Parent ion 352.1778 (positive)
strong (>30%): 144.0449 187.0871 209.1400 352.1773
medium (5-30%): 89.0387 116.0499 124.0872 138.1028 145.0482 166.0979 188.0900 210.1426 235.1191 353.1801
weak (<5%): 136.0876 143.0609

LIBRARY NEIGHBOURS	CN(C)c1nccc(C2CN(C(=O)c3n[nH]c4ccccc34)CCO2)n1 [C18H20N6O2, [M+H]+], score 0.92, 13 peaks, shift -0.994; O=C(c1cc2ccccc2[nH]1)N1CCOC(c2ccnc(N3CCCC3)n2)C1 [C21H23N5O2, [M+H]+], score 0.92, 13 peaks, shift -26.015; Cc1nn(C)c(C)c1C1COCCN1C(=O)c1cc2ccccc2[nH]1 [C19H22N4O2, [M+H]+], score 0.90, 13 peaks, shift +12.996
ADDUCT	[M+H]+
NEUTRAL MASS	351.1695
FORMULA	C19H21N5O2
FRAGMENTS	209.1400 C10H17N4O+; 187.0871 C11H11N2O+; 166.0979 C8H12N3O+; 144.0449 C9H6NO+; 116.0499 C8H6N+
GROUPS	amide; benzene ring; indole; morpholine; pyrimidine
SMILES	CN(C)c1nccc(C2CN(C(=O)c3cc4ccccc4[nH]3)CCO2)n1
INSTRUMENT	Bruker timsTOF Pro 2
COLLISION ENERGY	20/40/60 eV combined
CCS	184.0
